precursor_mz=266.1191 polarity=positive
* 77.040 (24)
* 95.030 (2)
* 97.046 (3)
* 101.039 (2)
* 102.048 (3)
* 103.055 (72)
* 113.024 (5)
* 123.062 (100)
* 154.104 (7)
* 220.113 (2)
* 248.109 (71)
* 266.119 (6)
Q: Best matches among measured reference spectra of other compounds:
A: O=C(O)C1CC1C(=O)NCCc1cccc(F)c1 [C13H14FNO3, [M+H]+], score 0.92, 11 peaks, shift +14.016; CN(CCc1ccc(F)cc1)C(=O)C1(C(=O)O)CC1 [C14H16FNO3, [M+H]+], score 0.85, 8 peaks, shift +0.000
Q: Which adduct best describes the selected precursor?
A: [M+H]+
Q: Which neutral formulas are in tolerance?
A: C14H16FNO3 (+1.5 ppm), C11H17F2NO4 (-2.8 ppm), C10H15N7S (+3.2 ppm), C17H15NO2 (+5.8 ppm), C7H19N7S2 (-9.5 ppm); 17 CHNOPSFCl formulas within 10 ppm
Q: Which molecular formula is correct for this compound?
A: C14H16FNO3
Q: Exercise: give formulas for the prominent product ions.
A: 248.109 C14H15FNO2+; 154.104 C9H13FN+; 123.062 C8H8F+; 113.024 C5H5O3+
Q: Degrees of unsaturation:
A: 7
Q: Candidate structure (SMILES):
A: CN(CCc1ccc(F)cc1)C(=O)C1CC1C(=O)O
Q: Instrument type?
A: Bruker timsTOF Pro 2
Q: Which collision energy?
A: 20/40/60 eV combined
Q: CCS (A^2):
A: 155.0
